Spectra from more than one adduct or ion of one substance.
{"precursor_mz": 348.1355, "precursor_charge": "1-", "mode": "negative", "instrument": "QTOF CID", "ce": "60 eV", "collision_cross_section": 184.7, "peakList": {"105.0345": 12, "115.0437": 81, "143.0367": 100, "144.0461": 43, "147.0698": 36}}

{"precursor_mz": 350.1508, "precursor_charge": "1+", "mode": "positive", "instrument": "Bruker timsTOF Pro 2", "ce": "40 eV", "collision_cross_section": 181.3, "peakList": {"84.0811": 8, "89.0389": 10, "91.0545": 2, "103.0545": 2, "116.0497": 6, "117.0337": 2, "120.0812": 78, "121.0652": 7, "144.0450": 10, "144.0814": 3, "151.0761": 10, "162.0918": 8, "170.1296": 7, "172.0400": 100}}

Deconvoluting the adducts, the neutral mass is 349.1428 from 348.1355 as [M-H]-; 349.1435 from 350.1508 as [M+H]+.
Formula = C20H19N3O3
Fragments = from the [M-H]- precursor, 147.0698 C9H9NO-, 144.0461 C9H6NO-, 143.0367 C9H5NO-, 115.0437 C8H5N-, 105.0345 C7H5O-
Smiles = CC(=O)Nc1ccc(CCNC(=O)c2ccc(-c3cnco3)cc2)cc1
Name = N-[2-(4-acetamidophenyl)ethyl]-4-(1,3-oxazol-5-yl)benzamide
